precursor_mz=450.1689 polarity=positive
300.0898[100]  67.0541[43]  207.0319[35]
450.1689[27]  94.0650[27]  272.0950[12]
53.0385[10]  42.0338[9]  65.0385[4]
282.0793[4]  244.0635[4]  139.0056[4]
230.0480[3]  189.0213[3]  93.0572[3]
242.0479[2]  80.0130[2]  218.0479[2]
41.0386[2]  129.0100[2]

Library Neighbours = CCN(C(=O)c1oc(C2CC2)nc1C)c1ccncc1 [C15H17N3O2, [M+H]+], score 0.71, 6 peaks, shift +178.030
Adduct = [M+H]+
Neutral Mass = 449.1619
Formula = C24H24ClN5O2
Precursor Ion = C24H25ClN5O2+
Fragments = 300.0898 C16H15ClN3O+; 282.0793 C16H13ClN3+; 272.0950 C15H15ClN3+; 94.0650 C6H8N+; 67.0541 C5H7+; 65.0385 C5H5+; 53.0385 C4H5+; 42.0338 C2H4N+
Smiles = CC(=O)Nc1ccc(NC(=O)C2CCCN(c3ccc(-c4ccc(Cl)cc4)nn3)C2)cc1
Instrument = Orbitrap ID-X, MSn scans merged into one pseudo-MS2
Collision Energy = stepped or merged NCE 20/30/40/60
